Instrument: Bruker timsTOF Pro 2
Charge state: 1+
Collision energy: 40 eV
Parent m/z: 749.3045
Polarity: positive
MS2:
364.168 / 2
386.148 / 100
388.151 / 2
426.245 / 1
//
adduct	[2M+Na]+
formula	C21H21N3O3
precursor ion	C42H42N6NaO6+
